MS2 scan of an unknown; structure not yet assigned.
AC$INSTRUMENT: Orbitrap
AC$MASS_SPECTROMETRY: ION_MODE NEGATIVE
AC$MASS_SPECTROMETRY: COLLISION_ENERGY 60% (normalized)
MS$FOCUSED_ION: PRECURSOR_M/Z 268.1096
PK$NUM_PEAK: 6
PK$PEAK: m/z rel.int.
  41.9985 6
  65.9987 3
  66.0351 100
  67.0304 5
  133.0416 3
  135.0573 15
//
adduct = [M-H]-
formula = C15H15N3O2
smiles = O=C(NCc1ccccc1)c1cc(=O)[nH]c(C2CC2)n1
